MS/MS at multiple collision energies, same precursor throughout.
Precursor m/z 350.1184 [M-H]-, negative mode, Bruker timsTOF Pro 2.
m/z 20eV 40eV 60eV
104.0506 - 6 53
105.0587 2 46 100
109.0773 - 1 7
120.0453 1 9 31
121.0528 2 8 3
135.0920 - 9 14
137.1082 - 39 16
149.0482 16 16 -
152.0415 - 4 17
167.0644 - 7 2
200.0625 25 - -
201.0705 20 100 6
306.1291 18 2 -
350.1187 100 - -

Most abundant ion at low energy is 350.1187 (C16H20N3O4S-); at high energy it is 105.0587 (C7H7N-).
Fragment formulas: 306.1291 C15H20N3O2S-; 201.0705 C8H13N2O2S-; 200.0625 C8H12N2O2S-; 152.0415 C7H8N2S-; 149.0482 C8H7NO2-; 137.1082 C8H13N2-; 135.0920 C8H11N2-; 120.0453 C7H6NO-. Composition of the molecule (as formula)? C16H21N3O4S. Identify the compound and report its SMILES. CCc1nn(C)c(CC)c1S(=O)(=O)N(C)c1ccc(C(=O)O)cc1.
